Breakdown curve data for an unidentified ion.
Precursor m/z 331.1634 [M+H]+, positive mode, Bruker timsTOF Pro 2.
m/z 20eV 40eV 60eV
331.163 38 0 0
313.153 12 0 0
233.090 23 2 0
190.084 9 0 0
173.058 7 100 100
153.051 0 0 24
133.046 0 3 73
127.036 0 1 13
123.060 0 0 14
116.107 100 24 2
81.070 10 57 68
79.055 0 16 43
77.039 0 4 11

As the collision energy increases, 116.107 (C6H14NO+) gives way to 173.058 (C9H8F3+) as the dominant ion.
Which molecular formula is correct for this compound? C16H21F3N2O2
Canonical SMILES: Cc1cc(C(F)(F)F)ccc1CNC(=O)NC1CCC(CO)C1
Identified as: 3-[(1S,3R)-3-(hydroxymethyl)cyclopentyl]-1-{[2-methyl-4-(trifluoromethyl)phenyl]methyl}urea
